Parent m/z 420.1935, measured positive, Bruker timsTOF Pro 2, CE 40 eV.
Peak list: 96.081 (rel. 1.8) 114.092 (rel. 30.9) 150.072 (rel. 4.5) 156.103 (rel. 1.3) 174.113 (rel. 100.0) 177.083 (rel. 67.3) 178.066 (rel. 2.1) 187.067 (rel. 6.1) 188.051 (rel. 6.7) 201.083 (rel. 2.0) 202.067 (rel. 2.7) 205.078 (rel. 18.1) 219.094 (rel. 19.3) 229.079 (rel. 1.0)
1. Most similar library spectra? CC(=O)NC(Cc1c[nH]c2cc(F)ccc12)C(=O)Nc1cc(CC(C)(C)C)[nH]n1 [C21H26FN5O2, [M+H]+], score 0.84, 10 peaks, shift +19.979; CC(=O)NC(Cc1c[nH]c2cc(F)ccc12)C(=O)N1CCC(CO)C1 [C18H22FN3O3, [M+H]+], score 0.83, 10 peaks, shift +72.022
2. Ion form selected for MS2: [M+H]+
3. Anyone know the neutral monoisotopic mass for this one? 419.1856
4. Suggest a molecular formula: C21H26FN3O5
5. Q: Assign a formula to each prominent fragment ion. 219.094 C12H12FN2O+, 205.078 C11H10FN2O+, 188.051 C11H7FNO+, 187.067 C11H8FN2+, 177.083 C10H10FN2+, 174.113 C8H16NO3+, 150.072 C9H9FN+, 114.092 C6H12NO+
6. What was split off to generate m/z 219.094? C9H15NO4
7. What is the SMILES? COC(=O)C(O)C1CCN(C(=O)C(Cc2c[nH]c3cc(F)ccc23)NC(C)=O)CC1
